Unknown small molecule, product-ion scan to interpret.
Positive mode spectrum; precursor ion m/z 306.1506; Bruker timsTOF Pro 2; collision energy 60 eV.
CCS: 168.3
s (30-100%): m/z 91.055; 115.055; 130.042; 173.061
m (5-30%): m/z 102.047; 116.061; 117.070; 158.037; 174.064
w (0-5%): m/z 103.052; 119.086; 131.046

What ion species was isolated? [M+H]+. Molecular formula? C17H20FNO3. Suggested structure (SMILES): FCC1(NC(=O)c2coc3ccc(CC)cc23)CCOCC1.
